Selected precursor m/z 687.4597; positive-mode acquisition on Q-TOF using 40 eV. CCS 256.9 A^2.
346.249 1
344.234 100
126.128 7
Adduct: [2M+H]+
Formula: C20H29N3O2
Groups: amide, lactam, tertiary amine, benzene ring, piperidine
Smiles: C1CCC(c2cccc(NC(=O)C(C)(C)N3CCCCC3)c2)NC1=O
Name: 2-methyl-N-[3-(6-oxopiperidin-2-yl)phenyl]-2-(piperidin-1-yl)propanamide
